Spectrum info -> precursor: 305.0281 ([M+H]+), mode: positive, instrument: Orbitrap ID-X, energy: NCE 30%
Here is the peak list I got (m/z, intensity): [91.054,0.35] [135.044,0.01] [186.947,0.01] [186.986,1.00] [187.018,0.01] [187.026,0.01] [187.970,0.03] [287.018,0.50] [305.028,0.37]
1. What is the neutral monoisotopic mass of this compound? 304.0211
2. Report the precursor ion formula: C14H14BrN2O+
3. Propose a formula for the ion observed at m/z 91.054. C7H7+
4. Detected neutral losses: H2O (water) to 287.018
5. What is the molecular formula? C14H13BrN2O
6. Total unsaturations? 9
7. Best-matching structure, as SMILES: Cc1nc(NC(=O)Cc2ccccc2)ccc1Br
8. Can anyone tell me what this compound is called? N-(5-bromo-6-methylpyridin-2-yl)-2-phenylacetamide
